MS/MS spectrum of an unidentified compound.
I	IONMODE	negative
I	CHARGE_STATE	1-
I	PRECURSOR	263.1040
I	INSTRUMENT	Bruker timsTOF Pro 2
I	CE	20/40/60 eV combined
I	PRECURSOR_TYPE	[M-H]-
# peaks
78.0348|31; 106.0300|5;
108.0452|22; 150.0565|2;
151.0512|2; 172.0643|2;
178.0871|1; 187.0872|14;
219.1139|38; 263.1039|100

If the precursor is [M-H]-, then M = 263.1040 + 1.0073 = 264.1113 Da.
Searched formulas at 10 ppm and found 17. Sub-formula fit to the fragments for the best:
C13H16N2O4 +1.0 ppm, 100%
C10H17FN2O5 -3.3 ppm, 90%
C8H17ClN6O2 +4.3 ppm, 93%
C7H17N6O3P +4.9 ppm, 100%
C11H13FN6O -8.4 ppm, 67%
Fragment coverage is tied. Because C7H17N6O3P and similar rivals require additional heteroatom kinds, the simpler C13H16N2O4 is chosen (+1.0 ppm; RDBE 7).
Breaking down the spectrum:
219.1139 C12H15N2O2-, loss of carbon dioxide (CO2)
187.0872 C11H11N2O-, loss of C2H4O3
108.0452 C6H6NO-, loss of C7H9NO3
106.0300 C6H4NO-, loss of C7H11NO3
78.0348 C5H4N-, loss of C8H11NO4
These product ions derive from c1ccc(C(=O)NC(C)(C(=O)O)C2CC2)c(OC)n1, molecular formula C13H16N2O4.
